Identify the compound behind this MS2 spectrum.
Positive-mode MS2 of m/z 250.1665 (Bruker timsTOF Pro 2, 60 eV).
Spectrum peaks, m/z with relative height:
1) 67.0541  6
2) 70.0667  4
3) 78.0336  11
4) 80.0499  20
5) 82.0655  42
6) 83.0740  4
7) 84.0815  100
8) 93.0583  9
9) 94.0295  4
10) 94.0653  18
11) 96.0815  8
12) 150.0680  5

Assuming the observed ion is [M+H]+, M is 250.1665 - 1.0073 = 249.1592 Da.
Within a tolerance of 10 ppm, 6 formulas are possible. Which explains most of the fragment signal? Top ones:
C12H19N5O +1.1 ppm, 100%
C12H27NS2 +2.9 ppm, 47%
C9H20FN5O2 -3.5 ppm, 75%
C10H24N3O2P -5.6 ppm, 75%
The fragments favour C12H19N5O (+1.1 ppm; RDBE 6).
Explained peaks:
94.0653 C6H8N+, loss of C6H12N4O
84.0815 C5H10N+, loss of C7H10N4O; tetrahydropyridinium (piperidine type)
82.0655 C5H8N+, loss of C7H12N4O
80.0499 C5H6N+, loss of C7H14N4O
78.0336 C5H4N+, loss of C7H16N4O
Which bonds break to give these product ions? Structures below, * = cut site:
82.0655 *C1CCCN(*)C1
80.0499 *C1CCCN(*)C1
Spectrum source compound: NC1CCCN(C(=O)Cn2cc(C3CC3)nn2)C1, C12H19N5O.
